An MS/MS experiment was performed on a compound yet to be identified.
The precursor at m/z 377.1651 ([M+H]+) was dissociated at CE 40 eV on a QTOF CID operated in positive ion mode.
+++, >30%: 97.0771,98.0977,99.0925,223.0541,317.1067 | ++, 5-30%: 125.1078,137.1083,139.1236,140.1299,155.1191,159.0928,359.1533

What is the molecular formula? C18H24N4O3S
What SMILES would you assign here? CCC(O)CN1CCN(S(=O)(=O)c2cnc(-c3ccccc3)nc2)CC1
Compound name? 1-{4-[(2-phenylpyrimidin-5-yl)sulfonyl]piperazin-1-yl}butan-2-ol
